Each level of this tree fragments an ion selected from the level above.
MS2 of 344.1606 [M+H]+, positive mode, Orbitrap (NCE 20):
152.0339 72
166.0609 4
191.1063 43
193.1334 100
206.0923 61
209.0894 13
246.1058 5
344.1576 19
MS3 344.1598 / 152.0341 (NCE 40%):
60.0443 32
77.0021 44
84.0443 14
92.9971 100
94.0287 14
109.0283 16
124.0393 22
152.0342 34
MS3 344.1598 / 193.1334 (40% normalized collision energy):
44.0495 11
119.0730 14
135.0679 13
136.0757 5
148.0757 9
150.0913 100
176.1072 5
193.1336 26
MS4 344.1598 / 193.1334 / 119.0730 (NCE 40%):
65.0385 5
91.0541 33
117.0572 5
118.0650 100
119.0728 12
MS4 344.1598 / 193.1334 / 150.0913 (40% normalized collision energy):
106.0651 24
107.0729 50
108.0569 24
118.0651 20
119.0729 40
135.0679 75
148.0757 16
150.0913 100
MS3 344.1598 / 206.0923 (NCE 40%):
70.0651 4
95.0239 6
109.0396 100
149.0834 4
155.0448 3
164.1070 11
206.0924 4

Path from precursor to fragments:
C18H22N3O4+, minus C11H16N2O gives C7H6NO3+
C18H22N3O4+, minus C7H5NO3 gives C11H17N2O+, minus C3H8NO gives C8H9N+
C18H22N3O4+, minus C7H5NO3 gives C11H17N2O+, minus C2H5N gives C9H12NO+
C18H22N3O4+, minus C8H10O2 gives C10H12N3O2+
{"formula": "C18H21N3O4", "smiles": "COc1cccc(N2CCN(C(=O)c3c[nH]c(=O)cc3OC)CC2)c1"}
